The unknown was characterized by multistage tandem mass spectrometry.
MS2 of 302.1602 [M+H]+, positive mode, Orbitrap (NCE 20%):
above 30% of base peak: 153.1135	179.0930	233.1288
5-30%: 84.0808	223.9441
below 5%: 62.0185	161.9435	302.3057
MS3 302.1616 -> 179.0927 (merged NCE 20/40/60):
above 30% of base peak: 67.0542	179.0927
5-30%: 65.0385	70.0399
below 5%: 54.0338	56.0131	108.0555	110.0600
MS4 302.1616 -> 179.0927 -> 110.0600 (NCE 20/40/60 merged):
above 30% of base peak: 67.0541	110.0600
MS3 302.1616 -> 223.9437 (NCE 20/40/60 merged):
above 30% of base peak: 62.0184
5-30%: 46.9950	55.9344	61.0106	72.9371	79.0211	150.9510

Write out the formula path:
C15H20N5O2+ -(C7H9NO)-> C8H11N4O+ -(C2H3N3)-> C6H8NO+
Q: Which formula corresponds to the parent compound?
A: C15H19N5O2
Q: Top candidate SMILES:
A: c1ncn(CC2CCCN2C(=O)Nc2cccc(OC)c2)n1
